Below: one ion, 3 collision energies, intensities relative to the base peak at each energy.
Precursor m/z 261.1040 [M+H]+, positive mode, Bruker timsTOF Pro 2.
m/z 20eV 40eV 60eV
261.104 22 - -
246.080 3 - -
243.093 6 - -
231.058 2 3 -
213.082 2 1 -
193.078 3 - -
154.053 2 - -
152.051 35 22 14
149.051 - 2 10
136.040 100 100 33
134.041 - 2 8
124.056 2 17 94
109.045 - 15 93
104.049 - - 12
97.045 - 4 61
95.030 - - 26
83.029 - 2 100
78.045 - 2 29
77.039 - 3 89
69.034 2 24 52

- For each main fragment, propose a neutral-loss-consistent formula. 152.051 C8H7FNO+; 136.040 C7H6NO2+; 124.056 C7H7FN+; 109.045 C7H6F+; 104.049 C7H6N+; 97.045 C6H6F+; 95.030 C6H4F+
- Deduce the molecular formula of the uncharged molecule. C14H13FN2O2
- Identify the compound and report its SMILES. Cc1ccc(F)cc1NC(=O)c1cc(C2CC2)on1
